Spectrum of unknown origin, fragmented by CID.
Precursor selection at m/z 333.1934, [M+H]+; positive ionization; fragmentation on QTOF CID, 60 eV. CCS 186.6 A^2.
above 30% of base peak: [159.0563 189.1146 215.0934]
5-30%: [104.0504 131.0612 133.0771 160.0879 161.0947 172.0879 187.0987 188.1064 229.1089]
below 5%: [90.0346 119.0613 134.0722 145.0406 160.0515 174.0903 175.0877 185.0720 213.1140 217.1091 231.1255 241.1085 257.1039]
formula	C17H24N4O3
smiles	CCOC(CC(=O)Nc1cccc(-c2nnc(C)n2C)c1)OCC
name	N-[3-(4,5-dimethyl-4H-1,2,4-triazol-3-yl)phenyl]-3,3-diethoxypropanamide
